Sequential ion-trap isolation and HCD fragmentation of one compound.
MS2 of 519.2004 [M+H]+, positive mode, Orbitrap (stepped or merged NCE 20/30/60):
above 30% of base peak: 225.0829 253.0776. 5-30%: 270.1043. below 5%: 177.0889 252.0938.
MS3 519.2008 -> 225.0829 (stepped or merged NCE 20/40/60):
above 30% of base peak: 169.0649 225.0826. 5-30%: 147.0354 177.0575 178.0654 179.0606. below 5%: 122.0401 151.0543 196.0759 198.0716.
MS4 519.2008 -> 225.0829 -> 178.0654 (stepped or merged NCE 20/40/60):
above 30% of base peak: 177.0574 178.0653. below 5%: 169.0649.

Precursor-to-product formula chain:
C26H27F4N4O3+ -(C15H16F2N2O2)-> C11H11F2N2O+ -(CH2FN)-> C10H9FNO+
Write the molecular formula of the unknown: C26H26F4N4O3. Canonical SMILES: NC(=O)C(CC1CC1)C(CCC(F)(F)F)C(=O)NC1N=C(c2ccccc2)c2cccc(F)c2NC1=O.
